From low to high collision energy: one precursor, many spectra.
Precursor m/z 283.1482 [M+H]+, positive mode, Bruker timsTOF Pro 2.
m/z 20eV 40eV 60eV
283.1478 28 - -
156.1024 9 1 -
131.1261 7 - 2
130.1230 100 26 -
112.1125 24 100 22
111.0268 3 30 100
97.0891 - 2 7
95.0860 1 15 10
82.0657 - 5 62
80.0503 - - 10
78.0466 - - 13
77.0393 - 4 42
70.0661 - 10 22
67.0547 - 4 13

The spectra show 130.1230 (C7H16NO+) as the strongest signal at low energy, with 111.0268 (C6H7S+) taking its place at high energy.
Q: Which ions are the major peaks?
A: 130.1230 C7H16NO+; 112.1125 C7H14N+; 111.0268 C6H7S+; 95.0860 C7H11+; 82.0657 C5H8N+; 80.0503 C5H6N+; 78.0466 C6H6+; 70.0661 C4H8N+
Q: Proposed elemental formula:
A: C14H22N2O2S
Q: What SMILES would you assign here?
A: CC1CN(C(=O)NCCc2ccsc2)CC(C)(C)O1
Q: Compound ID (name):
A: 2,2,6-trimethyl-N-[2-(thiophen-3-yl)ethyl]morpholine-4-carboxamide
